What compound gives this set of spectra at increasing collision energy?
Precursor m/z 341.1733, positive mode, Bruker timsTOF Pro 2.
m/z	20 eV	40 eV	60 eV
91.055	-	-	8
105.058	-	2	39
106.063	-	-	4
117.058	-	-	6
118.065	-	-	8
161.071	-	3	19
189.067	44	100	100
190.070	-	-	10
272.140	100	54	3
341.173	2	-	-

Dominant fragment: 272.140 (C15H18N3O2+) at low energy, 189.067 (C10H9N2O2+) at high energy.
1. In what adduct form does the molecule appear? [M+H]+
2. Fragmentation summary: 272.140 C15H18N3O2+; 189.067 C10H9N2O2+; 161.071 C9H9N2O+; 105.058 C7H7N+
3. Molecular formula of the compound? C17H20N6O2
4. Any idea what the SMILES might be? O=C1NCCN1c1ccc(C(=O)N2CCCC2Cn2ccnn2)cc1
